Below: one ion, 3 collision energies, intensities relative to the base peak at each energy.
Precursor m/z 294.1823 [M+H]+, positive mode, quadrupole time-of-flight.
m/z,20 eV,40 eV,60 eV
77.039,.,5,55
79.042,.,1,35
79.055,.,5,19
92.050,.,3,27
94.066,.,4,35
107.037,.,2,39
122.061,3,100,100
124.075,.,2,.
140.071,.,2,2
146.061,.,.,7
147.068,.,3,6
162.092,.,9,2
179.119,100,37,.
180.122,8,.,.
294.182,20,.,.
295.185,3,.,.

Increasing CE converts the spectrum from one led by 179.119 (C10H15N2O+) to one led by 122.061 (C7H8NO+).
{"fragments": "179.119 C10H15N2O+; 122.061 C7H8NO+; 107.037 C6H5NO+; 94.066 C6H8N+; 92.050 C6H6N+; 79.042 C5H5N+; 77.039 C6H5+", "formula": "C15H23N3O3", "smiles": "CCC(NCc1cccc(OC)n1)C(=O)N1CCOCC1"}
